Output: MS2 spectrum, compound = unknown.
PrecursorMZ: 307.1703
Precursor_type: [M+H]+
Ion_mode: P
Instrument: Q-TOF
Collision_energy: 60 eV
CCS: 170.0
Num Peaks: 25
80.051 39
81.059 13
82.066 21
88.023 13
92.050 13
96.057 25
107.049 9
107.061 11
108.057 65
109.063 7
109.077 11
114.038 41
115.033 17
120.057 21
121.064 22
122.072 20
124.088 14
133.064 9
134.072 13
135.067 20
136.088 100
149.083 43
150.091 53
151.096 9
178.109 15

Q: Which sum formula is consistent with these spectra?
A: C14H22N6S
Q: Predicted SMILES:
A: CCc1nsc(N2CCC(c3nncn3C(C)C)CC2)n1
Q: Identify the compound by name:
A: 1-(3-ethyl-1,2,4-thiadiazol-5-yl)-4-[4-(propan-2-yl)-4H-1,2,4-triazol-3-yl]piperidine
